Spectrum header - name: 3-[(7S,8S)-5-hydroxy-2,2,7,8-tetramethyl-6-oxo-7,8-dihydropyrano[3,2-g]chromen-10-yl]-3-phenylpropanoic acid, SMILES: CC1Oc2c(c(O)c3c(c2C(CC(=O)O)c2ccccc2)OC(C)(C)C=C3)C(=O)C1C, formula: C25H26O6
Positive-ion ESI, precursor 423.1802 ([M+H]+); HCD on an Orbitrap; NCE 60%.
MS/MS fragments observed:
Major [30-100%]	107.049, 79.054 [C6H7+]
Moderate [5-30%]	275.128 [C16H19O4+], 307.097 [C19H15O4+], 219.066 [C12H11O4+], 363.160 [C23H23O4+], 239.107 [C16H15O2+], 257.118 [C16H17O3+]
